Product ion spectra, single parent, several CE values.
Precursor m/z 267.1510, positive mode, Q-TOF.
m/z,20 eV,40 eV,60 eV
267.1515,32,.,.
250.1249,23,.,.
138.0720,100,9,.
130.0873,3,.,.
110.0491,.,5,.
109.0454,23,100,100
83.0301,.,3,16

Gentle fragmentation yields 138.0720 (C8H9FN+) as the main ion, while stronger fragmentation makes 109.0454 (C7H6F+) the main ion.
adduct	[M+H]+
fragments	250.1249 C14H17FNO2+, 138.0720 C8H9FN+, 109.0454 C7H6F+
formula	C14H19FN2O2
smiles	NC(=O)C1(CNCc2cccc(F)c2)CCOCC1
name	4-({[(3-fluorophenyl)methyl]amino}methyl)oxane-4-carboxamide
